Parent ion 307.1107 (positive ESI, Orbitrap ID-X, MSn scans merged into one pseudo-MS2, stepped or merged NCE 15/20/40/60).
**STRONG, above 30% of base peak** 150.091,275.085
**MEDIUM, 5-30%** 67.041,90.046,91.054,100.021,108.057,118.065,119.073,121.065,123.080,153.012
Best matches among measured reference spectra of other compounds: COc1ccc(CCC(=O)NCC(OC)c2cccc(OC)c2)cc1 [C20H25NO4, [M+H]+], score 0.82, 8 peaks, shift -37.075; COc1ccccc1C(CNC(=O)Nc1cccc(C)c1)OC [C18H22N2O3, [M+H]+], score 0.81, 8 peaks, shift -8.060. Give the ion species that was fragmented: [M+H]+. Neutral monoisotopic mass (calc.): 306.1038. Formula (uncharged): C15H18N2O3S. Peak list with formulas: 275.085 C14H15N2O2S+; 150.091 C9H12NO+; 118.065 C8H8N+; 100.021 C4H6NS+; 91.054 C7H7+. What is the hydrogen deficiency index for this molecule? 8. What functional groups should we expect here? methoxy, urea, benzene ring, thiophene. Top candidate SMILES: COc1cccc(C(CNC(=O)Nc2cccs2)OC)c1.
